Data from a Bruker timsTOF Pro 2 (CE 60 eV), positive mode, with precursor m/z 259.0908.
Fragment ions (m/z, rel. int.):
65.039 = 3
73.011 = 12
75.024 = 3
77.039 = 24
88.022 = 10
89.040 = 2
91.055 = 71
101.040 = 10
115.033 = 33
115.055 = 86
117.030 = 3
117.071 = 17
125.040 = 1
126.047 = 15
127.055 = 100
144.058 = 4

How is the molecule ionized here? [M+H]+
Monoisotopic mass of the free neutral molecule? 258.0827
Which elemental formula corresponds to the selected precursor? C14H15N2OS+
Fragmentation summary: 127.055 C10H7+; 115.055 C9H7+; 115.033 C4H7N2S+; 91.055 C7H7+; 77.039 C6H5+
What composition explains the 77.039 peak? C6H5+
Identify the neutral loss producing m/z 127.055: C4H8N2OS
Structurally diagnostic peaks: 91.055 = benzyl/tropylium, 77.039 = phenyl
Formula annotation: C14H14N2OS
Calculate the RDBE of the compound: 9
Annotated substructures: amide, benzene ring, thiazole
SMILES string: Cc1csc(NC(=O)C2CC2c2ccccc2)n1
Name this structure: N-(4-methyl-1,3-thiazol-2-yl)-2-phenylcyclopropane-1-carboxamide
